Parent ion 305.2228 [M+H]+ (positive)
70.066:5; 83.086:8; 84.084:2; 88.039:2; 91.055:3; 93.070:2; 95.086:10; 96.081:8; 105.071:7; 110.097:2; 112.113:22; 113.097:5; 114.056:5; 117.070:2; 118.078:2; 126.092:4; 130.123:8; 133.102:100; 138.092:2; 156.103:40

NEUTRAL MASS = 304.2151
FORMULA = C18H28N2O2
PRECURSOR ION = C18H29N2O2+
FRAGMENTS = 156.103 C8H14NO2+, 133.102 C10H13+, 130.123 C7H16NO+, 112.113 C7H14N+, 105.071 C8H9+, 96.081 C6H10N+, 95.086 C7H11+, 83.086 C6H11+
GROUPS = alcohol; urea; benzene ring; piperidine
SMILES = Cc1cc(C)c(CNC(=O)N2CCC(C)(CO)CC2)c(C)c1
INSTRUMENT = Bruker timsTOF Pro 2
COLLISION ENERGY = 40 eV
CCS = 178.0
